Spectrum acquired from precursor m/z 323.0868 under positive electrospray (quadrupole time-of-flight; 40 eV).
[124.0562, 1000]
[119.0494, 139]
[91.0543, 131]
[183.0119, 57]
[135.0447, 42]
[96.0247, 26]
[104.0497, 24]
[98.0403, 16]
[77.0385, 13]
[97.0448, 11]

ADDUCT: [M+H]+
FORMULA: C15H15FN2O3S
RDBE: 9
SMILES: CC(NS(=O)(=O)c1cccc2c1OCC2)c1ncccc1F
